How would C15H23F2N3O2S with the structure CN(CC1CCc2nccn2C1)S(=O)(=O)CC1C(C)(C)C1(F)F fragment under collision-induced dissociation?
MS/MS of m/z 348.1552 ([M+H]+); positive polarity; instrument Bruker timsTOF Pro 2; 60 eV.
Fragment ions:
ProductMz,rel_int,assignment
81.0456,0.09,
82.0534,0.23,C4H6N2+
84.0816,0.03,C5H10N+
95.0612,0.19,
106.0534,0.03,
107.0610,0.14,
119.0609,0.04,C7H7N2+
121.0766,1.00,C7H9N2+
133.0770,0.02,
135.0925,0.05,
136.0946,0.04,
150.1033,0.06,
166.1344,0.06,C9H16N3+
